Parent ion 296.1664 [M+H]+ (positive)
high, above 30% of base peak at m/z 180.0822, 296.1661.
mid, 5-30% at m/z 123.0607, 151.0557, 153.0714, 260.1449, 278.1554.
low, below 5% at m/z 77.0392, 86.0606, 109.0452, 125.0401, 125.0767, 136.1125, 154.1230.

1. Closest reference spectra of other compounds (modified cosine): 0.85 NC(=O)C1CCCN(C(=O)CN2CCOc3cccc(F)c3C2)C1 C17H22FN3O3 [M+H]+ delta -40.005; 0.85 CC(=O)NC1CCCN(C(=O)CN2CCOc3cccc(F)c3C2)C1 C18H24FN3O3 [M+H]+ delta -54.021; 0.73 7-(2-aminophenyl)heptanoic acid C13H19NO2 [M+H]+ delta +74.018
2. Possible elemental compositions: C16H22FNO3 (+2.5 ppm), C14H24F3NS (+3.3 ppm), C11H23ClFN5O (+5.4 ppm); 18 CHNOPSFCl formulas within 10 ppm
3. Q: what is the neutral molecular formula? C16H22FNO3
4. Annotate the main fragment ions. 278.1554 C16H21FNO2+, 260.1449 C16H19FNO+, 180.0822 C10H11FNO+, 154.1230 C9H16NO+, 153.0714 C9H10FO+, 151.0557 C9H8FO+, 136.1125 C9H14N+, 123.0607 C8H8F+
5. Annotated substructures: alcohol, tertiary amine, benzene ring, aryl fluoride
6. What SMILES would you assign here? C1CN(CC(O)C2(O)CCCC2)Cc2c(F)cccc2O1
7. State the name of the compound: 1-[2-(6-fluoro-2,3,4,5-tetrahydro-1,4-benzoxazepin-4-yl)-1-hydroxyethyl]cyclopentan-1-ol
8. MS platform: Bruker timsTOF Pro 2
9. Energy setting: stepped 20/40/60 eV
10. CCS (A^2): 165.2
